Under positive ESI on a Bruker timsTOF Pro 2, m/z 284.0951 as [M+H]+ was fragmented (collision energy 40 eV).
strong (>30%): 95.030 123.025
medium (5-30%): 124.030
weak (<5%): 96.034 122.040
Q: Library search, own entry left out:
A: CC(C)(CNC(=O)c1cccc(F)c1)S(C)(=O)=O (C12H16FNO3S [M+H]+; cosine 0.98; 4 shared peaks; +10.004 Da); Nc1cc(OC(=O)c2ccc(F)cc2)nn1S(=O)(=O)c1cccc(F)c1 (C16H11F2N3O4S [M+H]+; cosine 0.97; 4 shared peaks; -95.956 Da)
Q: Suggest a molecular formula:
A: C14H10FN5O
Q: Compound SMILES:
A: O=C(Nc1cnn(-c2ncccn2)c1)c1ccc(F)cc1
